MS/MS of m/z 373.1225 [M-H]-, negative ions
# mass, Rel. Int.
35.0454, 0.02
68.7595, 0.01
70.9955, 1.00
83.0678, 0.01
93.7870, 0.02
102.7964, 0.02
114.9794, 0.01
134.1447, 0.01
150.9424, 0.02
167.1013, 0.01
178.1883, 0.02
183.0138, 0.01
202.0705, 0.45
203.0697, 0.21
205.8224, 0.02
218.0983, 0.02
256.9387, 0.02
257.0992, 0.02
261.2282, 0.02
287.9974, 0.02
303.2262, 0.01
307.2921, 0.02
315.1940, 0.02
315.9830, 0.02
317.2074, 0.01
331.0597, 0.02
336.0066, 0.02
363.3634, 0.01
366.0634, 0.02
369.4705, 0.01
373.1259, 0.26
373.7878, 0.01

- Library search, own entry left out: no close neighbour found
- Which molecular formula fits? C19H22N2O4S
- Output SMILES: OC(=O)CC1CN(C(=O)c2sc(-c3ccc(CC)cc3)nc2C)CCO1
- Compound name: 2-{4-[2-(4-ethylphenyl)-4-methyl-1,3-thiazole-5-carbonyl]morpholin-2-yl}acetic acid
- Which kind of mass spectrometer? Bruker timsTOF Pro 2
- Which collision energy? 40 eV
- CCS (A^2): 202.4
